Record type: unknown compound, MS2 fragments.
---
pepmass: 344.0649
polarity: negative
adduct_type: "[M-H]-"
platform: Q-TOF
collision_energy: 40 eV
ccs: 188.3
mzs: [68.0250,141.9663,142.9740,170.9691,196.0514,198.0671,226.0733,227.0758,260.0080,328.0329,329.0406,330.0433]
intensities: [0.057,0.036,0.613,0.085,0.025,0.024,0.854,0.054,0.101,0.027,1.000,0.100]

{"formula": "C15H15N5OS2", "smiles": "CSc1sc(NC(=O)c2ccc(Cn3cncn3)cc2)nc1C"}
